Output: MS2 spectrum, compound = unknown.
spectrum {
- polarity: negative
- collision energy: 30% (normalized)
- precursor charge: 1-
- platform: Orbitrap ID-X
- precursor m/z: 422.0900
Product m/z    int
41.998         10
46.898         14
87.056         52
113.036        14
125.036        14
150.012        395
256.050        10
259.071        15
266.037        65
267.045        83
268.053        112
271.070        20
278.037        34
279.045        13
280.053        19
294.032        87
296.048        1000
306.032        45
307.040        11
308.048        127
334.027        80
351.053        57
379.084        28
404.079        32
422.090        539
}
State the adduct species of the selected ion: [M-H]-. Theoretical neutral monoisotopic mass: 423.0986. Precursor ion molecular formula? C22H17ClN3O4-. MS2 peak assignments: 308.048 C18H11ClNO2-; 296.048 C17H11ClNO2-; 150.012 C8H5ClN-. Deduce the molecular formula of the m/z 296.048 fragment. C17H11ClNO2-. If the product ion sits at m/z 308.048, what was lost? C4H6N2O2. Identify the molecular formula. C22H18ClN3O4. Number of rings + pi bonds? 15. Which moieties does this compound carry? lactam, benzene ring, indole, piperazine, aryl chloride. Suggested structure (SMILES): CN1CC(=O)N2C(Cc3cc4c(cc3C2c2c[nH]c3ccc(Cl)cc23)OCO4)C1=O.
